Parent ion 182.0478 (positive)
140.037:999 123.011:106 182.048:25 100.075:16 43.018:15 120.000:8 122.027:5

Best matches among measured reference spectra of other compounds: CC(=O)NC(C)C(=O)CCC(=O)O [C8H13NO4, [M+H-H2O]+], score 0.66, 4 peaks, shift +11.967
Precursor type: [M+H]+
Formulas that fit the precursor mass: C8H8ClN3 (-0.8 ppm), C5H11NO4S (-2.0 ppm), C6H4FN5O (+3.0 ppm)
Composition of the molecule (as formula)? C5H11NO4S
Give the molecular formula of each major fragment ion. 140.037 C3H10NO3S+, 123.011 C3H7O3S+
Compound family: Organic acids and derivatives > Organic sulfonic acids and derivatives > Organosulfonic acids and derivatives
Which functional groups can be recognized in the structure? amide; sulfonic acid
Structure, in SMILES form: CC(=O)NCCCS(=O)(=O)O
What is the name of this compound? Acamprosate
Instrument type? Orbitrap ID-X
Collision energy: NCE 20%
